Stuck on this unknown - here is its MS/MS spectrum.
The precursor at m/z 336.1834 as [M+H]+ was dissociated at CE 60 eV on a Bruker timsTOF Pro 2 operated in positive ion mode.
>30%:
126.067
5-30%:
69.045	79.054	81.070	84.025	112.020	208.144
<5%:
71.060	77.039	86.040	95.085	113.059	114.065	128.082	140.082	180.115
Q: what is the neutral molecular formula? C16H22FN5O2. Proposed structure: Cn1nc(CC2CCCCC2NC(=O)c2cc(F)c[nH]2)n(C)c1=O.
